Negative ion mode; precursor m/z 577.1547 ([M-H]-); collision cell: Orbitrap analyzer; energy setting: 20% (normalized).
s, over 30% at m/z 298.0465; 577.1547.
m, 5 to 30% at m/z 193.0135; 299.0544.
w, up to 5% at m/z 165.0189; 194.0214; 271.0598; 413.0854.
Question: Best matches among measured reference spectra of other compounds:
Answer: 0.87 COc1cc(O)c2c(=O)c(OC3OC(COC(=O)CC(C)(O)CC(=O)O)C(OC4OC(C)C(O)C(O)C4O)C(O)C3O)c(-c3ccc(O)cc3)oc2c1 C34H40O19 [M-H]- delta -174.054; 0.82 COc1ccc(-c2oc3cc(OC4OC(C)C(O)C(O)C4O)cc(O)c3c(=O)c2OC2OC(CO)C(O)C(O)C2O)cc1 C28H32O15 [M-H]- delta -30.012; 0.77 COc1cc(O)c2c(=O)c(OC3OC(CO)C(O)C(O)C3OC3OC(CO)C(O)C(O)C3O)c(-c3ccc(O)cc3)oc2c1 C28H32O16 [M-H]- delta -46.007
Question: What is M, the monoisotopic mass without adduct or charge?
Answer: 578.1636
Question: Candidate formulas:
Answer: C18H35ClF4N4O6S2 (-0.5 ppm), C27H30O14 (-2.7 ppm), C14H37ClFN8O7PS2 (-2.9 ppm), C21H36FO13PS (+3.7 ppm), C23H35Cl2F3N2O5S (+4.1 ppm); 403 CHNOPSFCl formulas within 5 ppm
Question: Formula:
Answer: C27H30O14
Question: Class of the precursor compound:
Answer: Flavonoids / Flavonoid glycosides
Question: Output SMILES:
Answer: COc1cc(O)c2c(=O)c(OC3OC(CO)C(O)C3OC3OC(C)C(O)C(O)C3O)c(-c3ccc(O)cc3)oc2c1
